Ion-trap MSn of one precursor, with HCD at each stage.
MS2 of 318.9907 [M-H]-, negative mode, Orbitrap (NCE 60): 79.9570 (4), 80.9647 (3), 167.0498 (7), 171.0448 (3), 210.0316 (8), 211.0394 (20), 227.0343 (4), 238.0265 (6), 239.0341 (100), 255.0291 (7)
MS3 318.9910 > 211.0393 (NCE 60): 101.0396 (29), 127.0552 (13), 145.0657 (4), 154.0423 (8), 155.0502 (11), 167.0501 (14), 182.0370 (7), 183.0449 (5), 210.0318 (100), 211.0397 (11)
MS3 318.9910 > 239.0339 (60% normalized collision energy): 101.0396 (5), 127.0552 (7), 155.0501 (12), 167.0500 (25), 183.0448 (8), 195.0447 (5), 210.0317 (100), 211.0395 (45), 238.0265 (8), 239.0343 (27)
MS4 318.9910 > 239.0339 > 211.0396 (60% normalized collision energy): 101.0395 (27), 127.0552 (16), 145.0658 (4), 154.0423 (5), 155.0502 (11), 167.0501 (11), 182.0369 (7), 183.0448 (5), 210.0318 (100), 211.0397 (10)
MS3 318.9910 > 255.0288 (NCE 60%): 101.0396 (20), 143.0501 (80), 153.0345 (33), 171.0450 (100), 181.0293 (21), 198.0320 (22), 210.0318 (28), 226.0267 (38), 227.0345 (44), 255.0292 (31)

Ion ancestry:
C14H7O7S- -(CO4S)-> C13H7O3-
C14H7O7S- -(O3S)-> C14H7O4- -(CO)-> C13H7O3-
formula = C14H8O7S
class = Anthraquinones
name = 3-Alizarinsulfonic acid
smiles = O=C1c2ccccc2C(=O)c2c1cc(S(=O)(=O)O)c(O)c2O
